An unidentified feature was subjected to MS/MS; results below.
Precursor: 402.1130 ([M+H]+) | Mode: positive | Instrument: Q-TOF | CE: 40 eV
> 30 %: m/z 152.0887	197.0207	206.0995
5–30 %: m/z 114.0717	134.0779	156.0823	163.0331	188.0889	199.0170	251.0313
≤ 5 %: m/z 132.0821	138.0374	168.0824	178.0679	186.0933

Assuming [M+H]+, what neutral mass results? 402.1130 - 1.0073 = 401.1057 Da.
Elemental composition C17H21F2N3O2S2 (+3.5 ppm, RDBE 8), picked from 170 formulas within 10 ppm.
Main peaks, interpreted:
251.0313 C11H11N2OS2+, loss of C6H11F2NO
188.0889 C9H12F2NO+, loss of C8H10N2OS2
156.0823 C8H11FNO+, loss of C9H11FN2OS2
152.0887 C6H12F2NO+, loss of C11H10N2OS2
134.0779 C6H10F2N+, loss of C11H12N2O2S2
114.0717 C6H9FN+, loss of C11H13FN2O2S2
Give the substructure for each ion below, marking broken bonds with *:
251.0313 *C(=O)CCSc1ncnc2sc(C)c(C)c12
188.0889 *CCC(=O)N1CCC(F)(F)C(C*)C1
152.0887 *N1CCC(F)(F)C(CO)C1
134.0779 *CC1CN(*)CCC1(F)F
Compound: C1CC(F)(F)C(CO)CN1C(=O)CCSc1ncnc2sc(C)c(C)c12; Formula: C17H21F2N3O2S2
